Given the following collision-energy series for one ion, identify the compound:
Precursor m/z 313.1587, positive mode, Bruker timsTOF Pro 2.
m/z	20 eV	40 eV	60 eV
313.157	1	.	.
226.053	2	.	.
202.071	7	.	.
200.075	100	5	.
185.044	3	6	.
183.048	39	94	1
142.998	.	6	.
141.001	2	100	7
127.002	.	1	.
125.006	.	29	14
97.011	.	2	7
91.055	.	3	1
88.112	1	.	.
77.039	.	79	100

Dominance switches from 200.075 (C9H14NO2S+) to 77.039 (C6H5+) across the collision energy range.
{"adduct": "[M+H]+", "fragments": "200.075 C9H14NO2S+; 183.048 C9H11O2S+; 141.001 C6H5O2S+; 125.006 C6H5OS+; 77.039 C6H5+", "formula": "C15H24N2O3S", "smiles": "CC(C)C(C)NC(=O)NCCCS(=O)(=O)c1ccccc1"}
